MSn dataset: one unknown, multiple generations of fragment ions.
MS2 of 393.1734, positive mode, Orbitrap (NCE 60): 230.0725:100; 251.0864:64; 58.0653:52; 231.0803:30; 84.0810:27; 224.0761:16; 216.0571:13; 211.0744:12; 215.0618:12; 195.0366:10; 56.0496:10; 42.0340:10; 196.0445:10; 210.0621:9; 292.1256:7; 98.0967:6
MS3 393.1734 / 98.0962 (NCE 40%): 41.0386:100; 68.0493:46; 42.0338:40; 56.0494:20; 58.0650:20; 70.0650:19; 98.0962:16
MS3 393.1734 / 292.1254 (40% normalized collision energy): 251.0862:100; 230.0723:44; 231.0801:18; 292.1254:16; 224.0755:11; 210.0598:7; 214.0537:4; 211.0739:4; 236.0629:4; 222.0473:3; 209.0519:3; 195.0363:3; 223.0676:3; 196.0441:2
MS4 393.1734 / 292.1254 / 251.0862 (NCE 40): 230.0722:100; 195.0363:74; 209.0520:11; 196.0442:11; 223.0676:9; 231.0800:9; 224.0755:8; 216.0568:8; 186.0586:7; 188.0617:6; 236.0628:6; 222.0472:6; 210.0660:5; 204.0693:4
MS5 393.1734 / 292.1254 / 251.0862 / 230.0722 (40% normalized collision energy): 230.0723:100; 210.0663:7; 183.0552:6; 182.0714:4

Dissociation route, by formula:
C19H23F2N4O3+, minus C13H11F2N3O3 gives C6H12N+
C19H23F2N4O3+, minus C4H7NO2 gives C15H16F2N3O+, minus C3H5 gives C12H11F2N3O+, minus FH2 gives C12H9FN3O+
adduct	[M+H]+
formula	C19H22F2N4O3
class	Quinolines and derivatives / Quinoline carboxylic acids
smiles	CC1CN(c2c(F)c(N)c3c(=O)c(C(=O)O)cn(C4CC4)c3c2F)CC(C)N1
name	sparfloxacin
